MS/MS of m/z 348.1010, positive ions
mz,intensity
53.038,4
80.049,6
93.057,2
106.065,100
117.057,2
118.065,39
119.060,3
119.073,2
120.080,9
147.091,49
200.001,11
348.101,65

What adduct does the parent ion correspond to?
[M+H]+
Neutral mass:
347.0940
Predicted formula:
C16H17N3O4S
Formula, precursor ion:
C16H18N3O4S+
Which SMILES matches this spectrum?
Cc1cccc([N+](=O)[O-])c1S(=O)(=O)N1CCC(c2ccccn2)C1
Instrument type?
Orbitrap ID-X
Collision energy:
NCE 20/45/60 merged
